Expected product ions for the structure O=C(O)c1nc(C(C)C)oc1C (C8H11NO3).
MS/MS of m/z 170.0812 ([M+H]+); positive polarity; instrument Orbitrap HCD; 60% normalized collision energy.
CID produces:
40.0180[130], 41.0384[188] <C3H5+>, 42.0337[58], 43.0177[590], 43.0540[141] <C3H7+>, 55.0540[510], 68.0127[1000] <C3H2NO+>, 69.0331[44], 82.0647[169] <C5H8N+>, 110.0233[38] <C5H4NO2+>, 110.0597[100] <C6H8NO+>, 128.0338[73] <C5H6NO3+>
